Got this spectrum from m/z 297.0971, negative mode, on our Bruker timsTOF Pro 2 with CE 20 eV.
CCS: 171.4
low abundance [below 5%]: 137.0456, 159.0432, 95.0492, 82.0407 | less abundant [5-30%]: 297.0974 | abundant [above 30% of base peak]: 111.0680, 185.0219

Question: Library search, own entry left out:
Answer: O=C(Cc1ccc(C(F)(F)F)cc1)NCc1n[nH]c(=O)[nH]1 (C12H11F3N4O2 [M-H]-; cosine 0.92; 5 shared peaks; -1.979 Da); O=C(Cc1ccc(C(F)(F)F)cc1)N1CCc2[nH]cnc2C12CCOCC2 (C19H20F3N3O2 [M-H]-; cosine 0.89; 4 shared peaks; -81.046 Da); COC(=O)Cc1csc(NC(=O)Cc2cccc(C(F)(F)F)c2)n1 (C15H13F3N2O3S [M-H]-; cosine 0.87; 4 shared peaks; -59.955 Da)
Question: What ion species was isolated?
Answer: [M-H]-
Question: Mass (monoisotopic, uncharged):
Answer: 298.1041
Question: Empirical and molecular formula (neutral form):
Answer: C13H13F3N4O
Question: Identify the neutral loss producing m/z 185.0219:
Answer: C4H8N4
Question: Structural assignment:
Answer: Cc1nc(CNC(=O)Cc2cccc(C(F)(F)F)c2)n[nH]1
